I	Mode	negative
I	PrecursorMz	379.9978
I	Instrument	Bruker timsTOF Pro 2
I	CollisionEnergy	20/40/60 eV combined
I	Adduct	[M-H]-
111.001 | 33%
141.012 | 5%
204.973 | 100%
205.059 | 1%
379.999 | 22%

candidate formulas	C14H11ClF3NO4S (+0.4 ppm), C19H8ClNO6 (+2.8 ppm), C11H11ClF2N5O2PS (+6.1 ppm), C9H18Cl2N3O5PS (-8.2 ppm), C16H10Cl2FN3O3 (-8.5 ppm); 174 CHNOPSFCl formulas within 10 ppm
formula	C14H11ClF3NO4S
smiles	COc1ccc(S(=O)(=O)Nc2cc(C(F)(F)F)ccc2O)cc1Cl
